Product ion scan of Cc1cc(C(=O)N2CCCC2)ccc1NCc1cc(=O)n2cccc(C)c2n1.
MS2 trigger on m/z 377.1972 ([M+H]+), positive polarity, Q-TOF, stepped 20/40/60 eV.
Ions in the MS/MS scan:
strong (>30%): 306.1257
medium (5-30%): 173.0720 134.0612 145.0772 377.1987 146.0844
weak (<5%): 250.1349 260.1191
